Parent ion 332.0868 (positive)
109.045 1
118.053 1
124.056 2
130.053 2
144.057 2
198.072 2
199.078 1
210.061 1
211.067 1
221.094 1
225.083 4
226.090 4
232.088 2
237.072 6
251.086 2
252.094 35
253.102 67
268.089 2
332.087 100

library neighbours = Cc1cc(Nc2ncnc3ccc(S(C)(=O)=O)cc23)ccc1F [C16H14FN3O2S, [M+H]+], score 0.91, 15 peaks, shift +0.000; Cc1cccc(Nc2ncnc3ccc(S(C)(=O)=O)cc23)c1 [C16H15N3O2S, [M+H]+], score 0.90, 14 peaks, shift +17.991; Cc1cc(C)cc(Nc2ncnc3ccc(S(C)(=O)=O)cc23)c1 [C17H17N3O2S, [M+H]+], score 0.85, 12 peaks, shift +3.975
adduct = [M+H]+
candidate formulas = C10H14ClN7O4 (-0.2 ppm), C11H17F3NO5P (-0.4 ppm), C16H14FN3O2S (+1.4 ppm), C13H16Cl2FN5 (+8.6 ppm), C12H10FN9S (+9.5 ppm); 74 CHNOPSFCl formulas within 10 ppm
formula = C16H14FN3O2S
fragments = 253.102 C15H12FN3+, 252.094 C15H11FN3+
smiles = c12cc(S(C)(=O)=O)ccc1ncnc2Nc1ccc(C)c(F)c1
instrument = Bruker timsTOF Pro 2
collision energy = 20/40/60 eV combined
ccs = 171.7
